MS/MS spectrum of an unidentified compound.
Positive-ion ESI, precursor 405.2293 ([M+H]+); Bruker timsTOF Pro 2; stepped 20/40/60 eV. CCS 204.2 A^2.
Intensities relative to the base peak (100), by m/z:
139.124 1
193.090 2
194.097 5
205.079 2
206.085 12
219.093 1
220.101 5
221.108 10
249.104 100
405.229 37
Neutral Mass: 404.2212
Precursor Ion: C24H29N4O2+
Fragments: 249.104 C16H13N2O+, 221.108 C15H13N2+, 206.085 C14H10N2+
Formula: C24H28N4O2
Rdbe: 13
Groups: amide; benzene ring; piperidine; imidazole
Smiles: Cc1ccc(C)c(-n2cnc3cc(C(=O)N4CCCC(CCC(N)=O)C4)ccc32)c1
